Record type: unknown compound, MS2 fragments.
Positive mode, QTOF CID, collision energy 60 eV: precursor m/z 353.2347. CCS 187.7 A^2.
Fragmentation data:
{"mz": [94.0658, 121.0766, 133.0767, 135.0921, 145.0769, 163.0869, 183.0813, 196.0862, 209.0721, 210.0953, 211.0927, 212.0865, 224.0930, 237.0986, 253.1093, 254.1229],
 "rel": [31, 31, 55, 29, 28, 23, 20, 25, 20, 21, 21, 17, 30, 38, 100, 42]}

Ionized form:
[M+H]+
What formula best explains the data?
C21H28N4O
Tentative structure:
Cc1ncc(C(=O)N2CCN(C(C)(C)C)c3ccccc32)c(C(C)C)n1
Compound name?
1-tert-butyl-4-[2-methyl-4-(propan-2-yl)pyrimidine-5-carbonyl]-1,2,3,4-tetrahydroquinoxaline
